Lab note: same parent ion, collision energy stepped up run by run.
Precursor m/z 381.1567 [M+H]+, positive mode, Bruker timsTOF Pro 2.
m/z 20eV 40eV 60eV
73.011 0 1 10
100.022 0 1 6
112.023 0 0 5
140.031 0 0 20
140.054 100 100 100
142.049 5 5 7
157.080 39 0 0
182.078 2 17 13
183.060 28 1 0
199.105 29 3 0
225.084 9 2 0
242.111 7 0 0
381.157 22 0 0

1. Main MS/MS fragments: 199.105 C10H13F2N2+, 183.060 C8H11N2OS+, 182.078 C10H10F2N+, 140.031 C7H4F2N+
2. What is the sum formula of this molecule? C18H22F2N4OS
3. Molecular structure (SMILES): Cc1csc(C(C)(C)NC(=O)NC2CCN(c3c(F)cccc3F)C2)n1
